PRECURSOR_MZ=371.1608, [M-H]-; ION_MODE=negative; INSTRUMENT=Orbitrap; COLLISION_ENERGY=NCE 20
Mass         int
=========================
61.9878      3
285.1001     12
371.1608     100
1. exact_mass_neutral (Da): 372.1685
2. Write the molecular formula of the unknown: C20H24N2O5
3. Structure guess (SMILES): Cc1c(OC)cc(C(=O)Nc2cccc(OCC(=O)N(C)C)c2)cc1OC
